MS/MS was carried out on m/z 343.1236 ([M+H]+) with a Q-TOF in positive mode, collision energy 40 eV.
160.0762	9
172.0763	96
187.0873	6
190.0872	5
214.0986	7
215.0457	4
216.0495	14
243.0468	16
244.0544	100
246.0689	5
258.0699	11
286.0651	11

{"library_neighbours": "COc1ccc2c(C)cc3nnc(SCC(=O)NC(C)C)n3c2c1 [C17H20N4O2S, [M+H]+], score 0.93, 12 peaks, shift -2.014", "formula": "C17H18N4O2S", "groups": "amide, methoxy, thioether, benzene ring, pyridine", "smiles": "COc1ccc2c(C)cc3nnc(SCC(=O)NC4CC4)n3c2c1", "name": "N-cyclopropyl-2-({8-methoxy-5-methyl-[1,2,4]triazolo[4,3-a]quinolin-1-yl}sulfanyl)acetamide"}
